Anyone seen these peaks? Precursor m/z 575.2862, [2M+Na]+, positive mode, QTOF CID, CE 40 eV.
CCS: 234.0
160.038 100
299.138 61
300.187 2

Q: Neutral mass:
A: 276.1474
Q: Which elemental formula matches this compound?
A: C15H20N2O3
Q: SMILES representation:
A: Cc1cccc(C(=O)N(CC(=O)O)C2CCCCC2)n1
